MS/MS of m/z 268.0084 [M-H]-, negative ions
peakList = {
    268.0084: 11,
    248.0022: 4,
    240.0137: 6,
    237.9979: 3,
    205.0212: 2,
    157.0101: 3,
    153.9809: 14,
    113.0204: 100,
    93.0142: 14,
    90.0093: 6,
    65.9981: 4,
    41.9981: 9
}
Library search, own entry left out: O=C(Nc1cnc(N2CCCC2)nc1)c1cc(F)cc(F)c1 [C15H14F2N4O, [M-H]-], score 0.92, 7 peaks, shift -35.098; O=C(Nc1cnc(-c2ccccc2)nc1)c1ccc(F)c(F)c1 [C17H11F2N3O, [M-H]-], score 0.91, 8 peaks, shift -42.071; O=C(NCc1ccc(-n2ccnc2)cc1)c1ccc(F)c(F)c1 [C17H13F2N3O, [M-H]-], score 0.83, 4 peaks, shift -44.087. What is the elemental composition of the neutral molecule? C11H6ClF2N3O. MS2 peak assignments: 248.0022 C11H4ClFN3O-; 240.0137 C10H5ClF2N3-; 153.9809 C5HClN3O-; 113.0204 C6H3F2-; 93.0142 C6H2F-; 90.0093 C4N3-; 41.9981 CNO-. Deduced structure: O=C(Nc1cnc(Cl)nc1)c1ccc(F)c(F)c1. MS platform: Orbitrap ID-X. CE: NCE 45%.
